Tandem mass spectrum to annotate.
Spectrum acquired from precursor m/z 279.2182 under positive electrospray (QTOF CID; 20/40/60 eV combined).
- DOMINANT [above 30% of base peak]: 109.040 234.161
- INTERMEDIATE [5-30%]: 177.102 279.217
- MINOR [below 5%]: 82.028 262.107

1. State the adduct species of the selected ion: [M+NH4]+
2. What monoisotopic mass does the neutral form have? 261.1841
3. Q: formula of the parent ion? C15H27N4O+
4. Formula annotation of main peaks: 234.161 C13H20N3O+, 177.102 C10H13N2O+, 109.040 C5H5N2O+
5. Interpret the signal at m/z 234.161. C13H20N3O+
6. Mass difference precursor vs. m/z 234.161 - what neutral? C2H7N
7. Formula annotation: C15H23N3O
8. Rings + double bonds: 6
9. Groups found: amide; secondary amine; piperidine
10. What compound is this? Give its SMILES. Cc1[nH]ccc1C(=O)N1CCC(NCC2CC2)CC1
